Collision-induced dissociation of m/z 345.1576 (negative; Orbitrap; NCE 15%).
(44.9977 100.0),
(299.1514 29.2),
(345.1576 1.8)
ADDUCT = [M+HCOO]-
FORMULA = C16H20N4O2
FRAGMENTS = 299.1514 C16H19N4O2-
RDBE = 9
NAME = 5-(1-methyl-1H-pyrazol-4-yl)-N-[(1r,4r)-4-hydroxycyclohexyl]pyridine-3-carboxamide
SMILES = c1ncc(-c2cnn(C)c2)cc1C(=O)NC1CCC(O)CC1
